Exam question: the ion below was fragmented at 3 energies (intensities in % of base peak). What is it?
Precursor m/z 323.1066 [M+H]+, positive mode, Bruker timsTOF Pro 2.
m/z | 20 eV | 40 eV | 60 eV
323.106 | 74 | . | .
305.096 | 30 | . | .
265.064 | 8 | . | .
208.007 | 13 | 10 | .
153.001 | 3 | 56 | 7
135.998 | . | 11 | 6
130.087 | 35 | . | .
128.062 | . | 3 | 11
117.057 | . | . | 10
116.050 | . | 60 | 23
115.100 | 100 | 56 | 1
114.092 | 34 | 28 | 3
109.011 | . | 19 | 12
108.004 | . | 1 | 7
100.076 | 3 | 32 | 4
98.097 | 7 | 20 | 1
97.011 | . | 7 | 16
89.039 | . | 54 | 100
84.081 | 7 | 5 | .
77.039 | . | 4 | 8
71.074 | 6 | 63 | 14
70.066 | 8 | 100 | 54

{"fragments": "305.096 C15H17N2O3S+; 208.007 C9H6NO3S+; 153.001 C7H5O2S+; 117.057 C8H7N+; 116.050 C8H6N+; 115.100 C6H13NO+; 114.092 C6H12NO+; 100.076 C5H10NO+", "formula": "C15H18N2O4S", "name": "(2R,6S)-2,6-dimethyl-4-[2-(1,2-oxazol-5-yl)benzenesulfonyl]morpholine", "smiles": "CC1CN(S(=O)(=O)c2ccccc2-c2ccno2)CC(C)O1"}
